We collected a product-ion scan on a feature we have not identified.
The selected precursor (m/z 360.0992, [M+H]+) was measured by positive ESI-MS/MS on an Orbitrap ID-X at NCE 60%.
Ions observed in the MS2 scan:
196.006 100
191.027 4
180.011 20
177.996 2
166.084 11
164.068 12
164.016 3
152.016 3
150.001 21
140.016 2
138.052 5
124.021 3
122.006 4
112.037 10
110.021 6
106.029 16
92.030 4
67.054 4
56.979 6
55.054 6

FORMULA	C15H16F3N3O2S
SMILES	C(=O)(NCC1CCN(CC(F)(F)F)C1)c1csc(-c2ccoc2)n1
